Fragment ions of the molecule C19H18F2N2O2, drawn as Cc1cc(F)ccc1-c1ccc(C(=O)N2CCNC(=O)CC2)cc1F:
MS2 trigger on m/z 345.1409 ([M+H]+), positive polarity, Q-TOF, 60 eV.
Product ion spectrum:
strong (>30%): 183.0611 188.0436
medium (5-30%): 170.0531 201.0515 203.0657 231.0612
weak (<5%): 109.0457
CCS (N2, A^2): 187.4
